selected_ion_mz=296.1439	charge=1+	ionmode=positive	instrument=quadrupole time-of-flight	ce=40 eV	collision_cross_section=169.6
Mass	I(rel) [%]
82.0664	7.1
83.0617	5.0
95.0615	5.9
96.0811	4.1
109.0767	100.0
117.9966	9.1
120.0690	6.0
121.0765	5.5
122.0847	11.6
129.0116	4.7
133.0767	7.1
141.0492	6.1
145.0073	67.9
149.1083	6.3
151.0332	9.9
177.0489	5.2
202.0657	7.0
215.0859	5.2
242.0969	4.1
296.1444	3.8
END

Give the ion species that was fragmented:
[M+H]+
exact_mass_neutral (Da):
295.1354
Precursor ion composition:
C14H22N3O2S+
Fragment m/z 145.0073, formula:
C4H5N2O2S+
Top-ranked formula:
C14H21N3O2S
Contained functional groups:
sulfonamide, pyrazole, alkyne
Proper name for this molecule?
N-(but-2-yn-1-yl)-3-cyclopentyl-N,1-dimethyl-1H-pyrazole-4-sulfonamide
Proposed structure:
CC#CCN(C)S(=O)(=O)c1cn(C)nc1C1CCCC1
